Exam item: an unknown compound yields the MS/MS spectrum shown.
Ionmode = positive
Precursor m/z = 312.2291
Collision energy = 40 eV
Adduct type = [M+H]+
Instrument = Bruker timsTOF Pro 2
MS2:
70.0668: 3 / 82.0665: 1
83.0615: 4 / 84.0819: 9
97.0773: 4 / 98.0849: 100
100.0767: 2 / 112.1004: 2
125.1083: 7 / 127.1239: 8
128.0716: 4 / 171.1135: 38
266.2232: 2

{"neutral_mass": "311.2209", "fragments": "171.1135 C8H15N2O2+, 127.1239 C7H15N2+, 125.1083 C7H13N2+, 98.0849 C5H10N2+, 84.0819 C5H10N+", "diagnostic_ions": "84.0819 = tetrahydropyridinium (piperidine type)", "formula": "C16H29N3O3", "rdbe": "4", "groups": "carboxylic acid, amide, tertiary amine, piperidine, piperazine", "smiles": "CC1CC(C)CN(C(=O)CN2CCN(C(C)C(=O)O)CC2)C1", "name": "2-{4-[2-(3,5-dimethylpiperidin-1-yl)-2-oxoethyl]piperazin-1-yl}propanoic acid"}
